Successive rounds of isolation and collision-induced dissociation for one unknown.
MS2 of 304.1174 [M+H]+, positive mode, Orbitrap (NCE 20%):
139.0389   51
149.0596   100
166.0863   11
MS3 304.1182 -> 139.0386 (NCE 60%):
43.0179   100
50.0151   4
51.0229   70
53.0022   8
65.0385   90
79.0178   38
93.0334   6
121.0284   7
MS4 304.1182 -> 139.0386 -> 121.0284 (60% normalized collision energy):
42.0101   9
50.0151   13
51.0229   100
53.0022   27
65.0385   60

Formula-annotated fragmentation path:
C16H18NO5+ -(C9H11NO2)-> C7H7O3+ -(H2O)-> C7H5O2+
Q: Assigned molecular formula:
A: C16H17NO5
Q: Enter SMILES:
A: COc1ccc(C)cc1C(=O)NCc1cc(C(=O)O)c(C)o1
